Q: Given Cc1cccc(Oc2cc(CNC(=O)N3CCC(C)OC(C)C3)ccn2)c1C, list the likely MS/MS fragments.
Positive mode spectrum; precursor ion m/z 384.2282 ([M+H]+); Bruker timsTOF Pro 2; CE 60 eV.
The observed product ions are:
strong (>30%): 105.070 213.115 255.114
medium (5-30%): 77.040 79.055 103.055 133.040 151.051 184.113 197.084 227.119
weak (<5%): 91.055 169.090 170.097 198.091 212.103
